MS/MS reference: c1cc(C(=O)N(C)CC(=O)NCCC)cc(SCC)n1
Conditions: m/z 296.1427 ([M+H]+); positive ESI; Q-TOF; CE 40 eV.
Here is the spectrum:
strong (>30%): 166.0329 138.0380 138.0017 111.0270 110.0067
medium (5-30%): 106.0659 94.0657 82.9953
Ion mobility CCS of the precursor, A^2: 173.4
